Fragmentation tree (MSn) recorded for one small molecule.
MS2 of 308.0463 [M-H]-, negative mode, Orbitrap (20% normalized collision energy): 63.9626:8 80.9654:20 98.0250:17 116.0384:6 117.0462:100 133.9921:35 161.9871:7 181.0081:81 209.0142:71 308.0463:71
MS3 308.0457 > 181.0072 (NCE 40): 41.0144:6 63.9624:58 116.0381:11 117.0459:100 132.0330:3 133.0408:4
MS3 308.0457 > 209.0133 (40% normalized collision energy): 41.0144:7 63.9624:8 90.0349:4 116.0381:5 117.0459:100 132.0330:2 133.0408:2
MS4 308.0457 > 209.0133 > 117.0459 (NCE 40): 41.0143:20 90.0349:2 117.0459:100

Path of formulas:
C11H10N5O4S- -(C4H5NO2)-> C7H5N4O2S-
FORMULA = C11H11N5O4S
SMILES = O=C(O)C1(NS(=O)(=O)c2ccc(-n3cnnn3)cc2)CC1
